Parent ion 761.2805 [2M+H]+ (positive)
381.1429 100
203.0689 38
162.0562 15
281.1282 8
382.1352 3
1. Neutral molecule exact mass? 380.1348
2. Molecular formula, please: C19H19F3N2O3
3. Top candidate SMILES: CC(=O)Nc1ccc(C(=O)NCc2ccc(COCC(F)(F)F)cc2)cc1
4. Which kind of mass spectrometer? Bruker timsTOF Pro 2
5. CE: 20/40/60 eV combined
6. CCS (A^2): 263.5
